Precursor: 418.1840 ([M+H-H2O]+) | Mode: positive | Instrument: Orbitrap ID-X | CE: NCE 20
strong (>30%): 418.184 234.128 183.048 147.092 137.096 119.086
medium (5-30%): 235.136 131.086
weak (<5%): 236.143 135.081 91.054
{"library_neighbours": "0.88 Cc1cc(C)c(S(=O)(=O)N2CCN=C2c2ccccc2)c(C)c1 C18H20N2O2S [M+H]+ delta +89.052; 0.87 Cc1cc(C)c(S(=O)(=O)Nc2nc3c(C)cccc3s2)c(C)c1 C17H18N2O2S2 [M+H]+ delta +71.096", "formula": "C26H29NO3S", "fragments": "234.128 C17H16N+; 183.048 C9H11O2S+; 119.086 C9H11+", "smiles": "c1(C(O)(c2ccccc2)C2CCCN2S(=O)(=O)c2c(C)cc(C)cc2C)ccccc1"}
